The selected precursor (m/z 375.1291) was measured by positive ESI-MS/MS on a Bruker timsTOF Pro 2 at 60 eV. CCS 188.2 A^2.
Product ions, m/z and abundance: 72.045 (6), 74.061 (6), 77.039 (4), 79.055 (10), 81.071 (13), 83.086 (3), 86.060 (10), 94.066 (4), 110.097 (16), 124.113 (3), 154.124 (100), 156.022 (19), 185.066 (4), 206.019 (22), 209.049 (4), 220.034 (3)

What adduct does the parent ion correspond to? [M+H]+. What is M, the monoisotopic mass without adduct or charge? 374.1209. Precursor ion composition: C17H22ClF2N2O3+. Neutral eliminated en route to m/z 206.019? C9H15NO2. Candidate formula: C17H21ClF2N2O3. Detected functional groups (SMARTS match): amide, tertiary amine, benzene ring, morpholine, aryl chloride. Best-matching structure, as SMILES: C1CN(CC(=O)Nc2ccc(OC(F)F)c(Cl)c2)C2CCCCC2O1.
